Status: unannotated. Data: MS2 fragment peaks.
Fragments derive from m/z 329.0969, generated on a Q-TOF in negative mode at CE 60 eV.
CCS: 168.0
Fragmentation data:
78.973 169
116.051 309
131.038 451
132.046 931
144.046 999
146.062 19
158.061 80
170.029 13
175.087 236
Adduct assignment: [M-H]-. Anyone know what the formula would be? C17H18N2O3S. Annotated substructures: lactam; sulfonamide; benzene ring. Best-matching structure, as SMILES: O=C1Cc2ccccc2N1CCNS(=O)(=O)Cc1ccccc1.
